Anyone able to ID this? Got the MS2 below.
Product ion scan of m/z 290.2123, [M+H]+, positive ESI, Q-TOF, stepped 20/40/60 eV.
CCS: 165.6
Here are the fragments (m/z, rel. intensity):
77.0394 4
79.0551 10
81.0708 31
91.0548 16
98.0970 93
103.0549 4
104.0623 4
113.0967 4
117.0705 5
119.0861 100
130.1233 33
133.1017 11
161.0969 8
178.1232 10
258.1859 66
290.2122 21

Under [M+H]+, neutral M equals 290.2123 - 1.0073 = 289.2050 Da.
7 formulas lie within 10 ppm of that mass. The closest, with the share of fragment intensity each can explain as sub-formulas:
C15H28FNO3 -1.0 ppm, 40%
C18H27NO2 +2.9 ppm, 100%
C13H28ClN5 +5.9 ppm, 36%
C11H24FN7O +8.3 ppm, 61%
C15H31NO2S -8.7 ppm, 40%
Result: C18H27NO2 explains the most MS/MS signal at +2.9 ppm, RDBE 6.
Fragment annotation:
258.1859 C17H24NO+, loss of methanol (CH4O)
178.1232 C11H16NO+, loss of C7H12O
133.1017 C10H13+, loss of C8H15NO2
130.1233 C7H16NO+, loss of C11H12O
119.0861 C9H11+, loss of C9H17NO2
98.0970 C6H12N+, loss of C12H16O2
91.0548 C7H7+, loss of C11H21NO2; benzyl/tropylium
81.0708 C6H9+, loss of C12H19NO2
79.0551 C6H7+, loss of C12H21NO2
Fragmentation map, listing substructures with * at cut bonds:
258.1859 *C1CCCCC1NC(=O)CCc1ccc(C)cc1C
178.1232 *NC(=O)CCc1ccc(C)cc1C
133.1017 *CCc1ccc(C)cc1C
130.1233 *NC1CCCCC1OC
Identification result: 3-(2,4-dimethylphenyl)-N-[(1S,2S)-2-methoxycyclohexyl]propanamide (C18H27NO2) with SMILES COC1CCCCC1NC(=O)CCc1ccc(C)cc1C.
